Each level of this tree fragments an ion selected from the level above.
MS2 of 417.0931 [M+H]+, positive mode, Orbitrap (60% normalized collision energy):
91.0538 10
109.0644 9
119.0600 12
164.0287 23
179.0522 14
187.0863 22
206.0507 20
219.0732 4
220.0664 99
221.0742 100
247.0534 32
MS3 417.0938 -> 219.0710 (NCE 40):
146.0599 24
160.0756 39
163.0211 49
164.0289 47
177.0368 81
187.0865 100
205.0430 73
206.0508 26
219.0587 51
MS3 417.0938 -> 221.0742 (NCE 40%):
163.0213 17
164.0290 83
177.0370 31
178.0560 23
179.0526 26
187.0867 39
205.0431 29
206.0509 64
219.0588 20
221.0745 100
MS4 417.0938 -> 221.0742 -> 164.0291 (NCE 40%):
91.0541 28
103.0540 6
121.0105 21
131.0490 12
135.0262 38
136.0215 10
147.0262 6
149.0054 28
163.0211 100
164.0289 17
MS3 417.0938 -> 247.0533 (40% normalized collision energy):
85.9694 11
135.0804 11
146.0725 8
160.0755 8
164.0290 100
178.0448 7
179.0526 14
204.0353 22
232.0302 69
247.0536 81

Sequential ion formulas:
C20H21N2O4S2+ -(C9H8O3S)-> C11H13N2OS+
C20H21N2O4S2+ -(C8H10O2S)-> C12H11N2O2S+
- Suggest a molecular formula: C20H20N2O4S2
- Inferred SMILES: COc1ccc(-c2nc(NC(=O)CS(=O)(=O)c3ccc(C)cc3)sc2C)cc1
